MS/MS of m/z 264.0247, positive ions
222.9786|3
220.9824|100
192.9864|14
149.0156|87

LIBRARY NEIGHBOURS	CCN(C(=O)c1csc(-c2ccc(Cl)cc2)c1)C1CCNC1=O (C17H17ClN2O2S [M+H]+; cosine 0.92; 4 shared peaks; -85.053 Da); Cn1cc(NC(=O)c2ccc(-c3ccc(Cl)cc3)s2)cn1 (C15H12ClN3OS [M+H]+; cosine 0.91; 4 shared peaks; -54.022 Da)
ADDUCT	[M+H-NH3]+
FORMULA	C13H13ClN2OS
FRAGMENTS	220.9824 C11H6ClOS+, 192.9864 C10H6ClS+
SMILES	NCCNC(=O)c1ccc(-c2ccc(Cl)cc2)s1
NAME	N-(2-aminoethyl)-5-(4-chlorophenyl)thiophene-2-carboxamide
INSTRUMENT	Bruker timsTOF Pro 2
COLLISION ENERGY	40 eV
CCS	157.8
